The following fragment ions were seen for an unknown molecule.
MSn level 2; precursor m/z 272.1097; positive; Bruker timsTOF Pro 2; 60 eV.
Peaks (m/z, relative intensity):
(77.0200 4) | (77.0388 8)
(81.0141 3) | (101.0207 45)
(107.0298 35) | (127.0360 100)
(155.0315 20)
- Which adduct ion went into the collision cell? [M+H]+
- What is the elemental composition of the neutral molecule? C13H15F2NO3
- Propose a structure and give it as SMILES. c1(C(=O)N(CCC)CC(=O)O)cc(F)c(C)cc1F
- Structure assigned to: 2-[1-(2,5-difluoro-4-methylphenyl)-N-propylformamido]acetic acid
